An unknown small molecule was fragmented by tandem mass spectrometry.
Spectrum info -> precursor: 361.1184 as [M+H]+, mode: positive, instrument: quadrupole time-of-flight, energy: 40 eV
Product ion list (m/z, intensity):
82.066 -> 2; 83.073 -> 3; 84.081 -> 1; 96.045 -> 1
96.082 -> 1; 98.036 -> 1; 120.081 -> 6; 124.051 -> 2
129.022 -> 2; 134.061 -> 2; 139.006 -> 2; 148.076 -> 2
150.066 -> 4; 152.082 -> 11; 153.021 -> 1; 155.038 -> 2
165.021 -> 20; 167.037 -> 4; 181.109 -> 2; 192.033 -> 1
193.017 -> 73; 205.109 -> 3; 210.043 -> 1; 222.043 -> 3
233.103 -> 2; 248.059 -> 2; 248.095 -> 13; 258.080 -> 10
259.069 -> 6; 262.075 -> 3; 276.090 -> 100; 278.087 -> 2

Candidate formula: C16H17ClN6O2
Please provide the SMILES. O=c1nc(C2CCCCN2Cc2cc(=O)n3cc(Cl)ccc3n2)[nH][nH]1
